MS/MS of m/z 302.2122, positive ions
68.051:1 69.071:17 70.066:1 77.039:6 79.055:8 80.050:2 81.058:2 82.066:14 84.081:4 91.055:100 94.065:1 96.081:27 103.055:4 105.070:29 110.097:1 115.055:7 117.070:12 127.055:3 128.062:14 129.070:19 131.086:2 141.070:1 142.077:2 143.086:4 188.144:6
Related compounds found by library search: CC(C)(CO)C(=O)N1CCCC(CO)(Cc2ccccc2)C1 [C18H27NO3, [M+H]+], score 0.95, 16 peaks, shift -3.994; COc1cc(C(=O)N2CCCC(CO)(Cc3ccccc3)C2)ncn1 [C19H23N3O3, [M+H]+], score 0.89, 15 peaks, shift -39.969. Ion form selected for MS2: [M+H]+. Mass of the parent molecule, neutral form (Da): 301.2042. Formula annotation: C19H27NO2. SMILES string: O=C(C1CCCC1)N1CCCC(CO)(Cc2ccccc2)C1. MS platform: Bruker timsTOF Pro 2. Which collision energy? 60 eV. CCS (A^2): 171.3.
